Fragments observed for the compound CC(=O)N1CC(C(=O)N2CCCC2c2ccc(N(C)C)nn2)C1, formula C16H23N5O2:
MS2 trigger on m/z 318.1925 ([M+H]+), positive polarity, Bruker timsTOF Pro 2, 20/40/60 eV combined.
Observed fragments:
106.0653 6 C7H8N+
131.0607 8 C8H7N2+
133.0763 14 C8H9N2+
160.0876 7 C9H10N3+
161.0952 17
164.1183 5 C9H14N3+
174.1030 9 C10H12N3+
176.1190 87 C10H14N3+
190.0980 9 C10H12N3O+
193.1454 12 C10H17N4+
259.1559 21 C14H19N4O+
318.1933 100 C16H24N5O2+
CCS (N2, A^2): 167.0
